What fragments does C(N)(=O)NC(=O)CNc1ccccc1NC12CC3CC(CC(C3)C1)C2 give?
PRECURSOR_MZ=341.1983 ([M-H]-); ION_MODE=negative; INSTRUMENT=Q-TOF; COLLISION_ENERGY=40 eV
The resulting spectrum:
strong (>30%): 298.1930
medium (5-30%): 241.1709 255.1869
weak (<5%): 117.0457 251.1561 281.1642
CCS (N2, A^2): 181.9
